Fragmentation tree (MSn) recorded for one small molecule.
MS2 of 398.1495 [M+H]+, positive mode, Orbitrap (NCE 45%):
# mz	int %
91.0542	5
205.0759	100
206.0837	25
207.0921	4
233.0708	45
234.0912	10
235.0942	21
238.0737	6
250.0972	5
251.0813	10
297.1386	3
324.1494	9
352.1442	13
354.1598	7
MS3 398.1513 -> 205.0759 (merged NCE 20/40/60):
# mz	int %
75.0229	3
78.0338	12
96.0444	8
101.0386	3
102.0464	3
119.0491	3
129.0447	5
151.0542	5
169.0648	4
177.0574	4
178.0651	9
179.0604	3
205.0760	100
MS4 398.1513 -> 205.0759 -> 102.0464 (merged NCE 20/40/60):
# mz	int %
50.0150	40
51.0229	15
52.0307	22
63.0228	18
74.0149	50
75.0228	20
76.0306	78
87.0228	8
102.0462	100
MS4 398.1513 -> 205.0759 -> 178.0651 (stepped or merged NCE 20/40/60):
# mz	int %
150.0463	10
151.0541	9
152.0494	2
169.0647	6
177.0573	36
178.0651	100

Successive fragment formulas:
C24H20N3O3+ -(C10H11NO3)-> C14H9N2+ -(C6H3N2)-> C8H6+
C24H20N3O3+ -(C10H11NO3)-> C14H9N2+ -(CHN)-> C13H8N+
FORMULA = C24H19N3O3
CLASS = Carboxylic acids and derivatives / Amino acids, peptides, and analogues
SMILES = C(=O)(O)C(Cc1ccccc1)NC(=O)c1cc(-c2ccccn2)nc2ccccc12
